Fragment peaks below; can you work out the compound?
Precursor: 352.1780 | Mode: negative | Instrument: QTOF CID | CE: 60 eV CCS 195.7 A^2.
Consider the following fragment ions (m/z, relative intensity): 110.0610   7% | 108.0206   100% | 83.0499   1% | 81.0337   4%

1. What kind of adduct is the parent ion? [M-H]-
2. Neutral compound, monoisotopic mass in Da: 353.1852
3. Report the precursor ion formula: C19H22N5O2-
4. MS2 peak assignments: 110.0610 C6H8NO-, 108.0206 C4H2N3O-, 81.0337 C5H5O-
5. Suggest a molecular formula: C19H23N5O2
6. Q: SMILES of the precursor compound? O=C(Nc1cnn(Cc2ccccn2)c1)C1CCCN(C(=O)C2CC2)C1
7. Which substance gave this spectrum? 1-cyclopropanecarbonyl-N-{1-[(pyridin-2-yl)methyl]-1H-pyrazol-4-yl}piperidine-3-carboxamide
